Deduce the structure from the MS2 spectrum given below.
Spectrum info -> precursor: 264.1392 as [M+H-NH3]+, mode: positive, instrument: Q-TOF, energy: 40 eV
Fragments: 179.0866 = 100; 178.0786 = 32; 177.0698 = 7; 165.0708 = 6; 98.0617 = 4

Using [M+H-NH3]+, the arithmetic 264.1392 + 16.0193 gives 280.1585 Da for M.
Formula: C18H20N2O, +3.2 ppm, RDBE 10 (one of 14 candidates at 10 ppm).
Annotated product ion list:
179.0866 C14H11+, loss of C4H7NO
178.0786 C14H10+, loss of C4H8NO
177.0698 C14H9+, loss of C4H9NO
165.0708 C13H9+, loss of C5H9NO
98.0617 C5H8NO+, loss of C13H10
Fragments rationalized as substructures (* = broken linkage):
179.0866 *Cc1ccccc1-c1ccccc1C*
178.0786 *Cc1ccccc1-c1ccccc1C*
177.0698 *Cc1ccccc1-c1ccccc1C*
The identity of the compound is c1cccc2c1CN(C(=O)CCCN)Cc1ccccc1-2, formula C18H20N2O.
